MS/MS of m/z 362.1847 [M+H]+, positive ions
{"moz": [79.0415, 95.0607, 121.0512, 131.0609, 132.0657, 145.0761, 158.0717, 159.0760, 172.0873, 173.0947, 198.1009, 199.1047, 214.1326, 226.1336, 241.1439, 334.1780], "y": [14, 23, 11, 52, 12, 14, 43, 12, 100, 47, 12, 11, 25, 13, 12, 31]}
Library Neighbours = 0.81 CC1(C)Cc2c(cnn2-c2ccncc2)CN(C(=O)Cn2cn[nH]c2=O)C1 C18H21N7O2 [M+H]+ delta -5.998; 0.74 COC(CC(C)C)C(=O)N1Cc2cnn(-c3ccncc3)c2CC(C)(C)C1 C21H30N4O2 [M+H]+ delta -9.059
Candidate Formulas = C18H19N9 (+3.0 ppm), C14H24FN5O5 (+3.5 ppm), C16H28ClF4NO (-5.9 ppm), C9H25ClFN9O3 (+5.9 ppm), C16H29Cl2N5 (-7.1 ppm); 55 CHNOPSFCl formulas within 10 ppm
Formula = C18H19N9
Fragments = 214.1326 C13H16N3+; 173.0947 C10H11N3+; 172.0873 C10H10N3+; 158.0717 C9H8N3+; 95.0607 C5H7N2+
Smiles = CC1(C)Cc2c(cnn2-c2ccncc2)CN(c2nccn3nnnc23)C1
Instrument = Bruker timsTOF Pro 2
Collision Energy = 40 eV
Ccs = 191.5
